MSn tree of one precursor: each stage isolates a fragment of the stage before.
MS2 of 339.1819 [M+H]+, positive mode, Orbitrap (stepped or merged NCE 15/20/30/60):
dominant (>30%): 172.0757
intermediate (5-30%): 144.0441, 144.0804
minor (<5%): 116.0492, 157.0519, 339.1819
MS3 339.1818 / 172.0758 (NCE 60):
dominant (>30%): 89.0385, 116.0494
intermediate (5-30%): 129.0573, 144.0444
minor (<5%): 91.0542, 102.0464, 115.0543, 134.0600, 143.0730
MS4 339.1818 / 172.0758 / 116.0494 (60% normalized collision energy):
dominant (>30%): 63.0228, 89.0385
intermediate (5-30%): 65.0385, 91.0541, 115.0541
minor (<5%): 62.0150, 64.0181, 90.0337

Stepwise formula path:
C19H23N4O2+, minus C8H13N3O gives C11H10NO+, minus C3H4O gives C8H6N+
1. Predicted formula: C19H22N4O2
2. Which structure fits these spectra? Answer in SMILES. n1(CC)cc(C(=O)N2CCCC(c3nc(C)no3)C2)c2ccccc21
